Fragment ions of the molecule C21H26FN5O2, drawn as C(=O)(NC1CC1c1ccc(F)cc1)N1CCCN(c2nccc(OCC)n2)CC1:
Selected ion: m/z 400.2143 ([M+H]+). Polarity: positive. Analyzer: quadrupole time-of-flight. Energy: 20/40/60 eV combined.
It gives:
96.0447 11.4
124.0512 24.0
138.0669 26.8
152.0826 48.4
166.0981 19.0
178.0984 10.8
180.1140 28.0
221.1043 46.0
223.1563 73.3
249.1353 66.3
400.2152 100.0
CCS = 189.6
